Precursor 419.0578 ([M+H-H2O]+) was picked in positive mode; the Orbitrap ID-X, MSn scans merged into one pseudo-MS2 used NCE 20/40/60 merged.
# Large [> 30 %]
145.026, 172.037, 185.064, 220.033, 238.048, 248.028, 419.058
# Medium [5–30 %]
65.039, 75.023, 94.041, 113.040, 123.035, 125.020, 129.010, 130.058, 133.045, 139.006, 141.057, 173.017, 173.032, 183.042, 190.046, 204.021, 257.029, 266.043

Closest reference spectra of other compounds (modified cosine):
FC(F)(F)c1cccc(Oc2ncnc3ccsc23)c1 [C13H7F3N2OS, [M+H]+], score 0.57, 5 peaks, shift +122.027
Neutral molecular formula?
C19H13BClF3N2O4
What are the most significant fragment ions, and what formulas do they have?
257.029 C12H7BClN2O2+, 238.048 C12H7F3NO+, 145.026 C7H4F3+, 75.023 C6H3+, 65.039 C5H5+
Molecule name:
HSL-IN-1
Output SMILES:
O=C(Nc1ccc(Cl)cc1B(O)O)c1ccc(Oc2ccc(C(F)(F)F)cc2)nc1
